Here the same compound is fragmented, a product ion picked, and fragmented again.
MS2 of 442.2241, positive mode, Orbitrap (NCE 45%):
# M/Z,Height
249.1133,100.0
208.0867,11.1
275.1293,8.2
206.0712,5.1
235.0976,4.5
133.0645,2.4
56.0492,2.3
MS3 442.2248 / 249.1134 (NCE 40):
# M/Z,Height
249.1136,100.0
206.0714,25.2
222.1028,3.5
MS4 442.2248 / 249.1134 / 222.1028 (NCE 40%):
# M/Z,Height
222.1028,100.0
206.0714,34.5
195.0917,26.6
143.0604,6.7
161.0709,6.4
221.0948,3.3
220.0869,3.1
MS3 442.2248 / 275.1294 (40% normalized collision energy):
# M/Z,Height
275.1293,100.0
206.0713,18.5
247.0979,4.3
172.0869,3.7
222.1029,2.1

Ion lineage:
C26H28N5O2+, minus C11H15NO2 gives C15H13N4+, minus CHN gives C14H12N3+
C26H28N5O2+, minus C9H13NO2 gives C17H15N4+
Q: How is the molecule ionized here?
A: [M+H]+
Q: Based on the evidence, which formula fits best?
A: C26H27N5O2
Q: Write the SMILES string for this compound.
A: OC(COc1ccccc1)CN1CCN(c2nc(-c3cccnc3)nc3ccccc23)CC1
